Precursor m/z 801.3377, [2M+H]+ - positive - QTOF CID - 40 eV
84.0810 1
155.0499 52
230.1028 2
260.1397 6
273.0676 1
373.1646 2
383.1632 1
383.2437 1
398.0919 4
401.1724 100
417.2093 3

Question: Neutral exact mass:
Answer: 400.1648
Question: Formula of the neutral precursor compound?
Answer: C22H20N6O2
Question: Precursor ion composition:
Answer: C44H41N12O4+
Question: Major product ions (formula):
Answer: 401.1724 C22H21N6O2+; 155.0499 C11H7O+
Question: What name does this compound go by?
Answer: N-(1-{3H-[1,2,3]triazolo[4,5-b]pyridine-6-carbonyl}piperidin-3-yl)naphthalene-2-carboxamide
Question: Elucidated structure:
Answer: O=C(NC1CCCN(C(=O)c2cnc3[nH]nnc3c2)C1)c1ccc2ccccc2c1
